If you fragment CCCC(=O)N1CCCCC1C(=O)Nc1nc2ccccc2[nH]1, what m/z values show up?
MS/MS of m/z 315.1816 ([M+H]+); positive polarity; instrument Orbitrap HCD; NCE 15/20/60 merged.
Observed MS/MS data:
71.0490;3 = C4H7O+|84.0805;93 = C5H10N+|
154.1226;25 = C9H16NO+|182.1177;100 = C10H16NO2+
